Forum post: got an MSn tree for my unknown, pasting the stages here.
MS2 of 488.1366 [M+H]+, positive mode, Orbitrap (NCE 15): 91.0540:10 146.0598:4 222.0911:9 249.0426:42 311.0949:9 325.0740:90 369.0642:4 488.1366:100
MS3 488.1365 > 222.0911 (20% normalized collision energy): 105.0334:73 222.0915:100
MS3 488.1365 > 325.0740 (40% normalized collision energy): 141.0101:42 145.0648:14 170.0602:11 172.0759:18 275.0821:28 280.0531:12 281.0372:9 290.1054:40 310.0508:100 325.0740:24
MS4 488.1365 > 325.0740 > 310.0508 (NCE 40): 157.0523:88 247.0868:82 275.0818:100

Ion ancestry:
C27H23ClN3O4+ -(C12H11ClN2O3)-> C15H12NO+
Question: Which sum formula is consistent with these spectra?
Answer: C27H22ClN3O4
Question: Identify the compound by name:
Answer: Nidufexor
Question: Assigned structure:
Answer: Cn1nc(C(=O)N(Cc2ccccc2)Cc2ccc(C(=O)O)cc2)c2c1-c1cc(Cl)ccc1OC2
